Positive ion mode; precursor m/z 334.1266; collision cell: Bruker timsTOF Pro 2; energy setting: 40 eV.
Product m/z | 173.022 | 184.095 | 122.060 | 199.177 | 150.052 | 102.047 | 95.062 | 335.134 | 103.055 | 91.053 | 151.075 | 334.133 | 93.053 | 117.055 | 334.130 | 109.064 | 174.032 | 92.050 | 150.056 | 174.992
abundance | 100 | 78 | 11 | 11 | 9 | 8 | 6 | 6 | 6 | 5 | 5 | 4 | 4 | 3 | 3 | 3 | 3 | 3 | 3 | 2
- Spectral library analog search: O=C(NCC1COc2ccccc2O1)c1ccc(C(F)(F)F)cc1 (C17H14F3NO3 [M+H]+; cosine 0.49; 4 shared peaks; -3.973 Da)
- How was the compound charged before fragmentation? [M+Na]+
- State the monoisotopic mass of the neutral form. 311.1369
- Which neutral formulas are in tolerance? C15H21NO6 (+1.6 ppm), C9H22N5O5P (+4.9 ppm), C15H22ClN3O2 (-8.6 ppm); 25 CHNOPSFCl formulas within 10 ppm
- Top-ranked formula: C15H21NO6
- Annotate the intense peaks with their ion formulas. 184.095 C7H15NNaO3+, 173.022 C8H6NaO3+, 122.060 C7H8NO+, 117.055 C5H9O3+
- Annotated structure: COc1cccc(C(=O)NCC2(OCCO)CCOC2)c1O
